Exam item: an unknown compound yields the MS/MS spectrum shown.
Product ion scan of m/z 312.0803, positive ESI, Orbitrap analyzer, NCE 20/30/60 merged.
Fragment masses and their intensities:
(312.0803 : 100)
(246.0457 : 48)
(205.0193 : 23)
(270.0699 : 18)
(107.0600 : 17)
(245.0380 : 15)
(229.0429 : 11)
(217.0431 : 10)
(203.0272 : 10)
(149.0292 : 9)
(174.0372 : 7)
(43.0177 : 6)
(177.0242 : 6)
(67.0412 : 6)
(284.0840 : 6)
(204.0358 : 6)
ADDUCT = [M+H]+
FORMULA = C16H13N3O2S
SMILES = c12nc(C)n(-n3cccc3)c(=O)c1c(-c1ccc(C)o1)cs2
